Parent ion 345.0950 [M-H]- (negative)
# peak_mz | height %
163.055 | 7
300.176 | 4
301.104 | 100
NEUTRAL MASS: 346.1021
FORMULA: C14H22N2O4S2
GROUPS: carboxylic acid, tertiary amine, sulfonamide, piperazine, thiophene
SMILES: CN1CCN(S(=O)(=O)c2cc(C(=O)O)sc2C(C)(C)C)CC1
NAME: 5-tert-butyl-4-[(4-methylpiperazin-1-yl)sulfonyl]thiophene-2-carboxylic acid
INSTRUMENT: Bruker timsTOF Pro 2
COLLISION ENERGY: stepped 20/40/60 eV
CCS: 266.2
